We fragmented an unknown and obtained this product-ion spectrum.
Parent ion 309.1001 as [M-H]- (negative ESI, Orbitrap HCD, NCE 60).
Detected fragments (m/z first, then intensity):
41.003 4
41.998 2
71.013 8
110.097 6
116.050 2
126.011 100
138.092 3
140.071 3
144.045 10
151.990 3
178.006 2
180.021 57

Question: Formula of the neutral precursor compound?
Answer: C15H19ClN2O3
Question: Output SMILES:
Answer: O=C(CC(NC1CCCC1)C(=O)O)Nc1cccc(Cl)c1
